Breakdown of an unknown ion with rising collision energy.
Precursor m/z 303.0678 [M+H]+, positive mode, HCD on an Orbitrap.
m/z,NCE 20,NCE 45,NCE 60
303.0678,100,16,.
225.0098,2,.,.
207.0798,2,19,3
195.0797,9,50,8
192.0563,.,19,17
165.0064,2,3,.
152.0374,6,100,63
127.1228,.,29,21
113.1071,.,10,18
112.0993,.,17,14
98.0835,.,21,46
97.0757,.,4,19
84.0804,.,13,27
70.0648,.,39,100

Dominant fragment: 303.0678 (C8H19N2O6S2+) at low energy, 70.0648 (C4H8N+) at high energy.
Q: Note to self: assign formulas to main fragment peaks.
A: 207.0798 C7H15N2O3S+, 195.0797 C6H15N2O3S+, 192.0563 C6H12N2O3S+, 152.0374 C4H10NO3S+, 127.1228 C7H15N2+, 113.1071 C6H13N2+, 112.0993 C6H12N2+, 98.0835 C5H10N2+
Q: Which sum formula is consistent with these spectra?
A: C8H18N2O6S2
Q: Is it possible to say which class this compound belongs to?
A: Diazinanes / Piperazines
Q: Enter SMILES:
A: O=S(=O)(O)CCN1CCN(CCS(=O)(=O)O)CC1
Q: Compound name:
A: PIPES
